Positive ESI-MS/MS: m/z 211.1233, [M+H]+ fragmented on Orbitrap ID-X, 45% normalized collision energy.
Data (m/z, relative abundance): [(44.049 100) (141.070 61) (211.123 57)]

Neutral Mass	210.1157
Candidate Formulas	C14H14N2 (+1.5 ppm), C11H15FN2O (-3.9 ppm), C6H18N4O2S (+4.6 ppm)
Formula	C14H14N2
Rdbe	9
Class	Benzenoids > Naphthalenes
Groups	benzene ring
Smiles	c1ccc2c(CC3=NCCN3)cccc2c1
Name	naphazoline
